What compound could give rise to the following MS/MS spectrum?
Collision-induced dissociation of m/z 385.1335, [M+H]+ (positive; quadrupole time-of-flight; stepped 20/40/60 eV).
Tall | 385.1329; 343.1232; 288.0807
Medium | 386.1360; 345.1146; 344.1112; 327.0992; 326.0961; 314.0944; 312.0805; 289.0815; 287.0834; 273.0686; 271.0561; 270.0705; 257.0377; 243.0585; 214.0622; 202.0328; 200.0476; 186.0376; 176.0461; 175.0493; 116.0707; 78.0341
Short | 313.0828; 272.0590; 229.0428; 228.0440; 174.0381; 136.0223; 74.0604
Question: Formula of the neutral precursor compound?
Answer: C19H20N4O3S
Question: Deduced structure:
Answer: CC(=O)N1CC(NC(=O)c2cc(-c3cc(C)sc3C)nc3onc(C)c23)C1
Question: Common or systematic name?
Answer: N-(1-acetylazetidin-3-yl)-6-(2,5-dimethylthiophen-3-yl)-3-methyl-[1,2]oxazolo[5,4-b]pyridine-4-carboxamide
